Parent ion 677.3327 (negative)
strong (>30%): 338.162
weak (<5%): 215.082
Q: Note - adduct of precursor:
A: [2M-H]-
Q: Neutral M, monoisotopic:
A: 339.1695
Q: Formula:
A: C18H21N5O2
Q: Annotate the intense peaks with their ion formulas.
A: 338.162 C18H20N5O2-, 215.082 C12H11N2O2-
Q: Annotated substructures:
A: amide; benzene ring
Q: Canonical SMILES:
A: Cc1n[nH]nc1C(=O)N(Cc1ccc(C(=O)NC2CC2)cc1)C1CC1
Q: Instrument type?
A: Bruker timsTOF Pro 2
Q: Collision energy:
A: 20/40/60 eV combined
Q: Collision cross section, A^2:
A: 249.5
